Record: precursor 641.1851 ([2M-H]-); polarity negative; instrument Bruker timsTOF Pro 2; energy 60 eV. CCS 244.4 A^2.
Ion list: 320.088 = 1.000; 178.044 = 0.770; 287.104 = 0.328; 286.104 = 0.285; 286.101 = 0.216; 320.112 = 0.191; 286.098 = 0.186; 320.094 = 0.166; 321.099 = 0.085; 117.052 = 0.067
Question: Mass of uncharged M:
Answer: 321.0970
Question: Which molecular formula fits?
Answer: C15H19N3OS2
Question: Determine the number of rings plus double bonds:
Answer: 8
Question: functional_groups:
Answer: amide; thioether; thiophene; pyrazole
Question: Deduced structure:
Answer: O=C(CC1CCSCC1)Nc1ccnn1Cc1ccsc1
